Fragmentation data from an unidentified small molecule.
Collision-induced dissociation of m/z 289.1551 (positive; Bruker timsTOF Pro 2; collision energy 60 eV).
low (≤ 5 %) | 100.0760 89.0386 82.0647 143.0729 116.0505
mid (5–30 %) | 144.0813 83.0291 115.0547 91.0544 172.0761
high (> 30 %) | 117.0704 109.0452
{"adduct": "[M+H]+", "neutral_mass": "288.1474", "precursor_ion": "C16H21N2O3+", "fragments": "172.0761 C11H10NO+, 144.0813 C10H10N+, 115.0547 C9H7+", "formula": "C16H20N2O3", "rdbe": "8", "groups": "amide, alcohol, benzene ring, indole, pyrrolidine", "smiles": "Cc1ccc2[nH]c(C(=O)N3CC(O)CC3CO)cc2c1C"}
